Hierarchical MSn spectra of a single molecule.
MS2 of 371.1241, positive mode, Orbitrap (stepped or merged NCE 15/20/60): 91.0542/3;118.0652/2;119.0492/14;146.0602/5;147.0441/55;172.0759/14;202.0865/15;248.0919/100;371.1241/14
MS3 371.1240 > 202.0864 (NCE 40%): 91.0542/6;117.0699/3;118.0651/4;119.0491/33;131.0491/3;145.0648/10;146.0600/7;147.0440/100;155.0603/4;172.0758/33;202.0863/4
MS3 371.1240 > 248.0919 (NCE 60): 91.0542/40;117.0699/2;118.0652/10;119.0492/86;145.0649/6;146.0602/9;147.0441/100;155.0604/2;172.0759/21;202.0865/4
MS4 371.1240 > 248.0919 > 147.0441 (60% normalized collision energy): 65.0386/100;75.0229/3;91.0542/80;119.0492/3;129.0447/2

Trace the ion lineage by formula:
C19H19N2O6+ -(C7H7NO4)-> C12H12NO2+
C19H19N2O6+ -(C6H5NO2)-> C13H14NO4+ -(C4H7NO2)-> C9H7O2+
adduct	[M]+
formula	C19H19N2O6+
class	Organic acids and derivatives > Carboxylic acids and derivatives > Amino acids, peptides, and analogues
smiles	O=C(C=Cc1ccc(O)cc1)NC(CC[n+]1cccc(C(=O)O)c1)C(=O)O
